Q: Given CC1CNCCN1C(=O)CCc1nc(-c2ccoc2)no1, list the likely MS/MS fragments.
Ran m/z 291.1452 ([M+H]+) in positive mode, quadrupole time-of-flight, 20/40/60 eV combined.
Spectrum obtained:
84.081	6
98.061	6
99.092	7
101.108	13
120.045	4
126.056	16
135.056	6
155.119	10
163.051	10
183.114	100
191.046	9
291.146	41
Ion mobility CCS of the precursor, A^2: 164.5
